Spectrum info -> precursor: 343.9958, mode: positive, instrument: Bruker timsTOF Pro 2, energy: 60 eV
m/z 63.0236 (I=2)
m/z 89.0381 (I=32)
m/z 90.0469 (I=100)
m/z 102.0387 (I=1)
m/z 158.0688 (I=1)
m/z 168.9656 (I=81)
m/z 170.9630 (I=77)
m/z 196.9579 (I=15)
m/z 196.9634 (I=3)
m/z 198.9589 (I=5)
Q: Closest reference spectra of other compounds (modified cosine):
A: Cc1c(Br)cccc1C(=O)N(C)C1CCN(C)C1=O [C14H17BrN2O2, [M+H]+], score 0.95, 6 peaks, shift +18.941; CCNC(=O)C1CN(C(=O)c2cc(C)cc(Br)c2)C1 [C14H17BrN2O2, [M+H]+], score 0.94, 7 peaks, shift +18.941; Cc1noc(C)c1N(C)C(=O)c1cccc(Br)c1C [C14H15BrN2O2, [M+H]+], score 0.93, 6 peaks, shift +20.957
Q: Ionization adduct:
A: [M+H]+
Q: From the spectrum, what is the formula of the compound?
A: C13H14BrNO3S
Q: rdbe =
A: 7
Q: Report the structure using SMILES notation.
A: Cc1c(Br)cccc1C(=O)NC1(C(=O)O)CCSC1
Q: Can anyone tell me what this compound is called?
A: 3-(3-bromo-2-methylbenzamido)thiolane-3-carboxylic acid
